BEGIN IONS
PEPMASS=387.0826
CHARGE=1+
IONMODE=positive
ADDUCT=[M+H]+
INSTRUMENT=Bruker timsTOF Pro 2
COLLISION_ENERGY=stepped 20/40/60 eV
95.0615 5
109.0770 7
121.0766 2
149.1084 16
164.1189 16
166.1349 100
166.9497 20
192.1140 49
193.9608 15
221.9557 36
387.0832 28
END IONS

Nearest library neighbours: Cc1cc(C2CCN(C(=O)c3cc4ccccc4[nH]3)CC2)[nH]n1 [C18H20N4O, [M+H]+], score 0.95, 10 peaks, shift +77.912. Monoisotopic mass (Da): 386.0742. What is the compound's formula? C18H19BrN4O. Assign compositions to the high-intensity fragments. 221.9557 C9H5BrNO+, 193.9608 C8H5BrN+, 192.1140 C10H14N3O+, 166.1349 C9H16N3+, 164.1189 C9H14N3+, 149.1084 C9H13N2+, 109.0770 C6H9N2+, 95.0615 C5H7N2+. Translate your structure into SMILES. Cc1cc(C2CCN(C(=O)c3cc4ccc(Br)cc4[nH]3)CC2)[nH]n1. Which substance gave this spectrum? 6-bromo-2-[4-(3-methyl-1H-pyrazol-5-yl)piperidine-1-carbonyl]-1H-indole.
